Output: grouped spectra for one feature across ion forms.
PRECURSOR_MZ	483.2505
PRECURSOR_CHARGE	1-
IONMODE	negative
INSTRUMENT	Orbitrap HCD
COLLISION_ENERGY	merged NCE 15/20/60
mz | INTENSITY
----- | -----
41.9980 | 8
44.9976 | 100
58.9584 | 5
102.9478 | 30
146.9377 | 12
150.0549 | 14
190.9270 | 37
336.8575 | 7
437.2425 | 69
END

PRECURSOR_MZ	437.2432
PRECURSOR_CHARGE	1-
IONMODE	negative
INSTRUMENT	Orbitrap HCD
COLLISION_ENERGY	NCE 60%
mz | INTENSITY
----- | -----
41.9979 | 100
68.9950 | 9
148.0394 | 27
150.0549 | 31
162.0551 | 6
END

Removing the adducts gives 438.2523 from 483.2505 as [M+HCOO]-; 438.2505 from 437.2432 as [M-H]-.
What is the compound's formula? C26H34N2O4
What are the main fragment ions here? from the [M-H]- precursor, 162.0551 C9H8NO2-, 150.0549 C8H8NO2-, 148.0394 C8H6NO2-, 41.9979 CNO-
Identity: 4-methoxy-N-(3-{[(4-methoxybenzoyl)amino]methyl}-3,5,5-trimethylcyclohexyl)benzamide
Output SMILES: COc1ccc(C(=O)NCC2(C)CC(NC(=O)c3ccc(OC)cc3)CC(C)(C)C2)cc1
